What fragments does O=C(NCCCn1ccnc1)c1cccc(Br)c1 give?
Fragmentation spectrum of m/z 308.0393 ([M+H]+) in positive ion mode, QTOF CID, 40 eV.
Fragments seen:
**+++ (above 30% of base peak)** 182.944 [C7H4BrO+]
**++ (5-30%)** 154.950 [C6H4Br+]; 240.002 [C10H11BrNO+]
